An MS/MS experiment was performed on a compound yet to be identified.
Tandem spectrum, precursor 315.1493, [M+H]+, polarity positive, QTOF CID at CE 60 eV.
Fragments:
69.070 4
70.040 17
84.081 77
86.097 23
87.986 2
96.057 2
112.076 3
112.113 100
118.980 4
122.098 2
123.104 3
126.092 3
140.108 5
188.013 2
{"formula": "C13H22N4O3S", "groups": "amide, piperidine", "smiles": "CC(C)n1cnnc1S(=O)(=O)C(C)C(=O)N1CCCCC1", "name": "1-(piperidin-1-yl)-2-{[4-(propan-2-yl)-4H-1,2,4-triazol-3-yl]sulfonyl}propan-1-one"}
